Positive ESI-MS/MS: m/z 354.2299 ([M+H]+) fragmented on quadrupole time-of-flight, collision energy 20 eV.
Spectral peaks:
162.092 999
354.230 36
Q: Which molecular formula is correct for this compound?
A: C20H27N5O
Q: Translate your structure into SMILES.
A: CN(C)Cc1ccccc1C(=O)N(C)CC1CCCN1c1cccnn1
